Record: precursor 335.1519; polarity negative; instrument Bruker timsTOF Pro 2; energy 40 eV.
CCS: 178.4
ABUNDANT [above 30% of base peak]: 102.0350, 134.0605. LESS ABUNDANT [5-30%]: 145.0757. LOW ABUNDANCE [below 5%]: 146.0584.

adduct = [M-H]-
formula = C19H20N4O2
precursor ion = C19H19N4O2-
fragments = 145.0757 C9H9N2-; 134.0605 C8H8NO-; 102.0350 C7H4N-
smiles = CN(Cc1cccc(C#N)c1)C(=O)NCCc1cccc(C(N)=O)c1
